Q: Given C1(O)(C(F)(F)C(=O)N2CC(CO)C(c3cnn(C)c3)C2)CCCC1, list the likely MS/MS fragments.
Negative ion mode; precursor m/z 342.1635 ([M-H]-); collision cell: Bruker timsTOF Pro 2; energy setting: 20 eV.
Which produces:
mz,intensity,formula
342.1673,25,
258.1062,98,C11H14F2N3O2-
228.0950,19,C10H12F2N3O-
178.0669,5,C10H9FNO-
94.0124,100,C2H2F2NO-
